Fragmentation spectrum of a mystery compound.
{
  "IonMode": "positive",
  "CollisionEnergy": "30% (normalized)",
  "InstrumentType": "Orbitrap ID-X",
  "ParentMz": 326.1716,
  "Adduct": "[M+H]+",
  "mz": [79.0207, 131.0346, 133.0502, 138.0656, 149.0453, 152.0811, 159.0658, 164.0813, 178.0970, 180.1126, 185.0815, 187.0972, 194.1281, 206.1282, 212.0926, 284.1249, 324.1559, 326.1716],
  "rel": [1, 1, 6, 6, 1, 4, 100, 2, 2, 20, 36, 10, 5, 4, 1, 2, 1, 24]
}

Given [M+H]+, one obtains M = 326.1716 - 1.0073 = 325.1643 Da.
With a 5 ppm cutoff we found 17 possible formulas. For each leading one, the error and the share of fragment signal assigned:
C15H23N3O5 +1.7 ppm, 21%
C8H20F5N7O -1.9 ppm, 36%
C16H19N7O -2.4 ppm, 99%
C13H28FN3OS2 -4.5 ppm, 21%
C9H24N7O4P +4.9 ppm, 27%
Formula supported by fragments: C16H19N7O, -2.4 ppm, RDBE 11.
Key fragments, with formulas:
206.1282 C11H16N3O+, loss of C5H4N4
194.1281 C10H16N3O+, loss of C6H4N4
187.0972 C10H11N4+, loss of C6H9N3O
185.0815 C10H9N4+, loss of C6H11N3O
180.1126 C9H14N3O+, loss of C7H6N4
159.0658 C8H7N4+, loss of C8H13N3O
152.0811 C7H10N3O+, loss of C9H10N4
138.0656 C6H8N3O+, loss of C10H12N4
133.0502 C6H5N4+, loss of C10H15N3O
Cleavage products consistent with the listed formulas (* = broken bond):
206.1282 *CCC(CC*)c1nn(C)c(=O)n1C1CC1
187.0972 *C1CCN(c2nccc(C#N)n2)CC1
185.0815 *C1CCN(c2nccc(C#N)n2)CC1
152.0811 *C(*)c1nn(C)c(=O)n1C1CC1
Everything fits 2-[4-(4-cyclopropyl-1-methyl-5-oxo-4,5-dihydro-1H-1,2,4-triazol-3-yl)piperidin-1-yl]pyrimidine-4-carbonitrile, C16H19N7O, SMILES C1CC(c2nn(C)c(=O)n2C2CC2)CCN1c1nccc(C#N)n1.
